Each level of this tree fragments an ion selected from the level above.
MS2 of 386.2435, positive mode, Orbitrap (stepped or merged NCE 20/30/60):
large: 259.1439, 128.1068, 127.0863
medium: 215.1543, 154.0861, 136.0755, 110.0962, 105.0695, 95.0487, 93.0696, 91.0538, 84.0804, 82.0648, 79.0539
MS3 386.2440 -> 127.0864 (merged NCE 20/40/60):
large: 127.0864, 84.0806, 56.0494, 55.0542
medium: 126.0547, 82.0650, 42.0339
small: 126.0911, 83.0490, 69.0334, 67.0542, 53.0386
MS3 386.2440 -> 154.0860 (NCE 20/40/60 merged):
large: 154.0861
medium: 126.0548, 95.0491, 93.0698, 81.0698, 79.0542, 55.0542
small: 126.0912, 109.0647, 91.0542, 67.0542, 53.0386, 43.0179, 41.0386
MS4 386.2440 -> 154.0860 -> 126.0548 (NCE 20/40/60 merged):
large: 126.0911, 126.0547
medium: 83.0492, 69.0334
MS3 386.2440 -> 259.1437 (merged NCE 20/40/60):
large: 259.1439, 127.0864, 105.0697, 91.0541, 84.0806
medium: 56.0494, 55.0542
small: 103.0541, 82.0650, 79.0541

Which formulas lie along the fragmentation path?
C22H32N3O3+ -(C16H21NO2)-> C6H11N2O+
C22H32N3O3+ -(C14H20N2O)-> C8H12NO2+ -(C2H4)-> C6H8NO2+
C22H32N3O3+ -(C7H13NO)-> C15H19N2O2+
What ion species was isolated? [M+H]+. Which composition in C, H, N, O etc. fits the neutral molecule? C22H31N3O3. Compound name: N-[1-(3-phenylpropanoyl)piperidin-4-yl]-1-oxa-7-azaspiro[3.5]nonane-7-carboxamide. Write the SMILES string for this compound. O=C(CCc1ccccc1)N1CCC(NC(=O)N2CCC3(CCO3)CC2)CC1.
